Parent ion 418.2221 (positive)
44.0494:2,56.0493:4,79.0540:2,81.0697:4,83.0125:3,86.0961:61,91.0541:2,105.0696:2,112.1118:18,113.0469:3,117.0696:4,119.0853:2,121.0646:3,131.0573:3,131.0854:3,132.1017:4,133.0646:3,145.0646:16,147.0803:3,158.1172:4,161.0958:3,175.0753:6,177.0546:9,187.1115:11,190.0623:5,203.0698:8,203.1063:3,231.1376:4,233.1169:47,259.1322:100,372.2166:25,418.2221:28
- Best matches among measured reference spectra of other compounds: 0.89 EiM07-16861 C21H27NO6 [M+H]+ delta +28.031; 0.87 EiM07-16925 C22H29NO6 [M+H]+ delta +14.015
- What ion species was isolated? [M+H]+
- Based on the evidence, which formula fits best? C23H31NO6
- Note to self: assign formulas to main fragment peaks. 259.1322 C16H19O3+; 233.1169 C14H17O3+; 86.0961 C5H12N+
- Which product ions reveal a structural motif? 86.0961 = leucine/isoleucine immonium
- Assigned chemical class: Organic acids and derivatives / Carboxylic acids and derivatives
- SMILES: C(C(C)C)C(NC(=O)C(C)Oc1ccc2c(CCCC)cc(=O)oc2c1C)C(=O)O
- What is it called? EiM07-16987
- MS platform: Orbitrap ID-X
- Collision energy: stepped or merged NCE 20/30/60
